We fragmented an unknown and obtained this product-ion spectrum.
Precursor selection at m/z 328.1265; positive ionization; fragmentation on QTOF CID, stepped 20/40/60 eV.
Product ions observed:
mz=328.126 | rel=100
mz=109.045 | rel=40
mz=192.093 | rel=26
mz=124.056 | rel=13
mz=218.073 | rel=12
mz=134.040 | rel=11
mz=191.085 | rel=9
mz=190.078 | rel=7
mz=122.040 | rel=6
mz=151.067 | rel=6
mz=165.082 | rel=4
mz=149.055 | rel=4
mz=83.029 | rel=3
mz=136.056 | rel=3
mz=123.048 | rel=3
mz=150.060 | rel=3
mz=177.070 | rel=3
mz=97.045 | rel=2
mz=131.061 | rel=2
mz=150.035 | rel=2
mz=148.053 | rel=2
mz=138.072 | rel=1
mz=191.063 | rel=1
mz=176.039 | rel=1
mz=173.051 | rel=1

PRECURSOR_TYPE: [M+H]+
If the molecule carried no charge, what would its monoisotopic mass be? 327.1183
Which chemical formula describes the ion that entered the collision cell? C18H16F2N3O+
Major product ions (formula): 218.073 C11H9FN3O+; 192.093 C10H11FN3+; 134.040 C8H5FN+; 124.056 C7H7FN+; 109.045 C7H6F+
Propose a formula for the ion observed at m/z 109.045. C7H6F+
How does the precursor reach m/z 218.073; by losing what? C7H7F
Any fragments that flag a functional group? 109.045 = fluorobenzyl
Formula: C18H15F2N3O
How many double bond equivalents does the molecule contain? 12
Substructures: amide, benzene ring, imidazole, aryl fluoride
SMILES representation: Cn1cnc(-c2ccc(F)cc2)c1NC(=O)Cc1cccc(F)c1
